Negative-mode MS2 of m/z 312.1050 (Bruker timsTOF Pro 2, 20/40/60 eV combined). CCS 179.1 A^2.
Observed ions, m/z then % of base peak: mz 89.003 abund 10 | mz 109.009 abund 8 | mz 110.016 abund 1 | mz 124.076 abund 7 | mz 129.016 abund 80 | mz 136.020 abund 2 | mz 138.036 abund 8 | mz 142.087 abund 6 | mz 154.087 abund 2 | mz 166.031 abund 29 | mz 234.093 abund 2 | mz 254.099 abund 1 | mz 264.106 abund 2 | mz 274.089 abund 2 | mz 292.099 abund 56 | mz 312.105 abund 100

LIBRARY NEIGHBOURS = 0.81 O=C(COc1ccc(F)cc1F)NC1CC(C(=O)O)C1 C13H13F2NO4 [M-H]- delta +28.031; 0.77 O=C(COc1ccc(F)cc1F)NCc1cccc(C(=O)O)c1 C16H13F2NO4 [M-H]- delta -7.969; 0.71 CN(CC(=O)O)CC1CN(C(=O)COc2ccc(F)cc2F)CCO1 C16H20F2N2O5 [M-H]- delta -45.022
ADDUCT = [M-H]-
CANDIDATE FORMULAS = C11H16FN7OS (+0.5 ppm), C15H17F2NO4 (-0.9 ppm), C11H24NO5PS (+3.2 ppm); 42 CHNOPSFCl formulas within 10 ppm
FORMULA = C15H17F2NO4
FRAGMENTS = 292.099 C15H15FNO4-, 166.031 C8H5FNO2-, 138.036 C7H5FNO-, 129.016 C6H3F2O-, 89.003 C6HO-
NEUTRAL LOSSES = FH (hydrogen fluoride) to 292.099
SMILES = O=C(COc1ccc(F)cc1F)NC1CCC(C(=O)O)CC1
